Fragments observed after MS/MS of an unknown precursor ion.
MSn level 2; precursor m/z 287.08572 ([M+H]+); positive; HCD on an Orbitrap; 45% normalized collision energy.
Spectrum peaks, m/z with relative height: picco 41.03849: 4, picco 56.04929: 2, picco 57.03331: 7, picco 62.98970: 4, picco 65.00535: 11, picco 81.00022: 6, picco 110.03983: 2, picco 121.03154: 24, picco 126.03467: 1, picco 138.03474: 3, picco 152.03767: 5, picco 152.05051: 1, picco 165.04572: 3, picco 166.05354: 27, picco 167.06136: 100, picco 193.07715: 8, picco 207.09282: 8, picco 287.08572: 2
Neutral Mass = 286.0787
Formula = C12H15FN2O3S
Rdbe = 6
Smiles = N(C)(c1nc2c(F)cccc2o1)C(C)CS(C)(=O)=O
